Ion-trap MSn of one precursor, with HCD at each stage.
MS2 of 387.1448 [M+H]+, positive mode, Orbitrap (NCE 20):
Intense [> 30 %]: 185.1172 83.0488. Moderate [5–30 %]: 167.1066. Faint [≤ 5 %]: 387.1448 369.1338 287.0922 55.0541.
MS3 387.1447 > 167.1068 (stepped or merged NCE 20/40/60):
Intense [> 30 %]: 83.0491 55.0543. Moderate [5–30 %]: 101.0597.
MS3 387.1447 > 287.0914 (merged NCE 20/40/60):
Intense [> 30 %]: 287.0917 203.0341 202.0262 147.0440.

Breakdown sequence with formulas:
C21H23O7+ -(C11H8O5)-> C10H15O2+
C21H23O7+ -(C5H8O2)-> C16H15O5+
- Deduce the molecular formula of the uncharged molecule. C21H22O7
- NPClassifier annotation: Shikimates and Phenylpropanoids; Coumarins
- Putative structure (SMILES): CC(C)(O)C(COc1c2ccoc2cc2oc(=O)ccc12)OC(=O)C(C)=CC
- Name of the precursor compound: Ostruthol
